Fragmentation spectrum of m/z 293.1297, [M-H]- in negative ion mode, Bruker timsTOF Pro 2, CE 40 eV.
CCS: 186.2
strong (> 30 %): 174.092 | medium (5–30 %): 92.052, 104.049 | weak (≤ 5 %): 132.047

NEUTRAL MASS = 294.1368
PRECURSOR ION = C18H17N2O2-
FORMULA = C18H18N2O2
SMILES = O=C(NC(C(=O)Nc1ccccc1)c1ccccc1)C1CC1
